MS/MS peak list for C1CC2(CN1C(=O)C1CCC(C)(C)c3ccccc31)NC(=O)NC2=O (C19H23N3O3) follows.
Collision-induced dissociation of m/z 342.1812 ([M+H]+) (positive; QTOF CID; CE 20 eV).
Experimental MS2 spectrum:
{"moz": [342.182, 159.117, 156.077, 117.071], "h": [100, 91, 49, 5], "ann": ["C19H24N3O3+", "C12H15+", "C6H10N3O2+", "C9H9+"]}
CCS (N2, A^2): 181.8
